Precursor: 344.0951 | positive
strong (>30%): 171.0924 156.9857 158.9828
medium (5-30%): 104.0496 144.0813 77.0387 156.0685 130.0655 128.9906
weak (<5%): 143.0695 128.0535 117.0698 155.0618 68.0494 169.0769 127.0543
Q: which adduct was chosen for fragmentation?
[M+H]+
Calculate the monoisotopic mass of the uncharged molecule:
343.0888
Possible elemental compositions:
C18H15ClFN3O (-2.8 ppm), C11H14F5N5S (-3.5 ppm), C18H14FNO5 (+6.5 ppm); 82 CHNOPSFCl formulas within 10 ppm
Predicted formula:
C18H15ClFN3O
Which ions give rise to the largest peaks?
156.9857 C7H3ClFO+, 128.9906 C6H3ClF+, 77.0387 C6H5+
Any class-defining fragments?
77.0387 = phenyl
Which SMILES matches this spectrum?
O=C(NCCc1cnn(-c2ccccc2)c1)c1cc(Cl)ccc1F
Which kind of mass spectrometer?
Bruker timsTOF Pro 2
Collision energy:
40 eV
Collision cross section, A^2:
177.7
